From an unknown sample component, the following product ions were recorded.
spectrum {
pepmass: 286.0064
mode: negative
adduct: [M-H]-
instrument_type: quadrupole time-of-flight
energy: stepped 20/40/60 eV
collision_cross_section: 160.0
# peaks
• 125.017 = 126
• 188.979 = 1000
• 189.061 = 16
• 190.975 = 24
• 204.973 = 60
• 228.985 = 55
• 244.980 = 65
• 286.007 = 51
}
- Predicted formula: C10H10ClN3O3S
- Compound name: 3-chloro-4-methyl-N-(4-methyl-1,2,5-oxadiazol-3-yl)benzene-1-sulfonamide
- Structure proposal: Cc1ccc(S(=O)(=O)Nc2nonc2C)cc1Cl
